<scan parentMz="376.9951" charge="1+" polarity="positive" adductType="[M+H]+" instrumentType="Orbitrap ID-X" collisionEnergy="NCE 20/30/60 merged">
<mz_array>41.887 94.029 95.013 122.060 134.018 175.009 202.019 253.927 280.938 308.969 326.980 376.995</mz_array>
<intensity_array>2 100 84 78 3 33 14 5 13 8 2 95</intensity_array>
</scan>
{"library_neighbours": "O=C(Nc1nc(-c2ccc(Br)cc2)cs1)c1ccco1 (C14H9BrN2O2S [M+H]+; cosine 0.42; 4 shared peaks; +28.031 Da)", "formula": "C16H13BrN2O2S", "precursor_ion": "C16H14BrN2O2S+", "fragments": "122.060 C7H8NO+; 95.013 C5H3O2+; 94.029 C5H4NO+", "name": "N-[4-(4-bromophenyl)-1,3-thiazol-2-yl]-N-ethylfuran-2-carboxamide", "smiles": "CCN(C(=O)c1ccco1)c1nc(-c2ccc(Br)cc2)cs1"}
